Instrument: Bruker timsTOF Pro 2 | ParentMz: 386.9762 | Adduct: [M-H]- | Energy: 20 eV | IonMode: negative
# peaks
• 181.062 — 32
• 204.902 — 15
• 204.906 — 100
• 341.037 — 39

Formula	C14H14BrClN2O4
Smiles	CC(Oc1ccc(Cl)cc1Br)C(=O)NC1CCC(=O)NC1=O
